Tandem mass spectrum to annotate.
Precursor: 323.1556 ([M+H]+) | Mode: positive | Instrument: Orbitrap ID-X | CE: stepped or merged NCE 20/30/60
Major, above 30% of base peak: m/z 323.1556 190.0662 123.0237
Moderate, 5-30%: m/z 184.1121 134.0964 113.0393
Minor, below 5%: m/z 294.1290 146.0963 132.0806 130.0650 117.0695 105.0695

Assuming [M+H]+, what neutral mass results? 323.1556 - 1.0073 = 322.1483 Da.
Taking C20H19FN2O from the 18 candidates at 5 ppm (+0.6 ppm error, RDBE 12).
Working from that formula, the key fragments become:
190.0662 C11H9FNO+, loss of C9H11N
184.1121 C13H14N+, loss of C7H6FNO
134.0964 C9H12N+, loss of C11H8FNO
132.0806 C9H10N+, loss of C11H10FNO
123.0237 C7H4FO+, loss of C13H16N2
Interpreted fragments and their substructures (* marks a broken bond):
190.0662 *CC#CCNC(=O)c1cccc(F)c1
184.1121 *CC#CCN1CCc2ccccc2C1
134.0964 *N1CCc2ccccc2C1
132.0806 *N1CCc2ccccc2C1
The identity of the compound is N(CC#CCN1CCc2ccccc2C1)C(=O)c1cccc(F)c1, formula C20H19FN2O.
